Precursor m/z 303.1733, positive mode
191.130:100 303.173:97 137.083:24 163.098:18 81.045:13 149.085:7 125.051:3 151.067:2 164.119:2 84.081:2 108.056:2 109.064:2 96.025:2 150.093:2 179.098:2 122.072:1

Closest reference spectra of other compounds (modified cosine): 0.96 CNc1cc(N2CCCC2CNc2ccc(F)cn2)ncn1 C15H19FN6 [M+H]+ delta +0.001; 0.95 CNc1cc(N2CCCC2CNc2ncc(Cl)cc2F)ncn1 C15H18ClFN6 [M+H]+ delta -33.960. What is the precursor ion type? [M+H]+. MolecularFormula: C15H19FN6. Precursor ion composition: C15H20FN6+. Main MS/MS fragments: 191.130 C10H15N4+, 163.098 C8H11N4+, 137.083 C6H9N4+. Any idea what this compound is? 6-(2-{[(3-fluoropyridin-2-yl)amino]methyl}pyrrolidin-1-yl)-N-methylpyrimidin-4-amine. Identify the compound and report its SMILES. CNc1cc(N2CCCC2CNc2ncccc2F)ncn1. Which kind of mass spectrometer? Bruker timsTOF Pro 2. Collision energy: stepped 20/40/60 eV. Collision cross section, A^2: 167.5.
